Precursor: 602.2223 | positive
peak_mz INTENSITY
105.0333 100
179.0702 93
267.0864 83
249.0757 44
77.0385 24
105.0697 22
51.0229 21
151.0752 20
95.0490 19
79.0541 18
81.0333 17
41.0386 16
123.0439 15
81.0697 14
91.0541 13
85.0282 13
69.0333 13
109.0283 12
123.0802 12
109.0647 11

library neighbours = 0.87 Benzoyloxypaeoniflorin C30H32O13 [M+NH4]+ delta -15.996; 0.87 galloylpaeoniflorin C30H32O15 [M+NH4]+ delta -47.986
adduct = [M+NH4]+
formula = C30H32O12
precursor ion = C30H36NO12+
np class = Terpenoids; Monoterpenoids
name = Benzoylpaeoniflorin
smiles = CC12CC3(O)OC(O1)C1(COC(=O)c4ccccc4)C3CC21OC1OC(COC(=O)c2ccccc2)C(O)C(O)C1O
main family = Paeoniaceae
instrument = Orbitrap ID-X, MSn scans merged into one pseudo-MS2
collision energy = NCE 15/20/40/60 merged
